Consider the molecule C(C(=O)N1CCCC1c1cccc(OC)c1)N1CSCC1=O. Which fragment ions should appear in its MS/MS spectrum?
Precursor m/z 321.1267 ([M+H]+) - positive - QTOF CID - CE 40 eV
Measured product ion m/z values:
| m/z | rel. int. | ion |
|---|---|---|
| 88.0225 | 100 | C3H6NS+ |
| 91.0552 | 9 | C7H7+ |
| 116.0172 | 94 | C4H6NOS+ |
| 121.0654 | 12 | C8H9O+ |
| 144.0120 | 17 | C5H6NO2S+ |
| 146.0733 | 15 | C10H10O+ |
| 161.0965 | 89 | C11H13O+ |
| 173.0964 | 11 | C12H13O+ |
CCS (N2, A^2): 169.6
